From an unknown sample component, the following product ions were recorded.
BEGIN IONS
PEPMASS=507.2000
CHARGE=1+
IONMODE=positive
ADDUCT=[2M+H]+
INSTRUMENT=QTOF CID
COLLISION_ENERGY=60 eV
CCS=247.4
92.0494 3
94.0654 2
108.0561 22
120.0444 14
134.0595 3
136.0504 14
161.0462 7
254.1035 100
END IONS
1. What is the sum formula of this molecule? C13H11N5O
2. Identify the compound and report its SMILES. Cc1cncc(C(=O)Nc2ccc3nncn3c2)c1
3. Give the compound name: 5-methyl-N-{[1,2,4]triazolo[4,3-a]pyridin-6-yl}pyridine-3-carboxamide
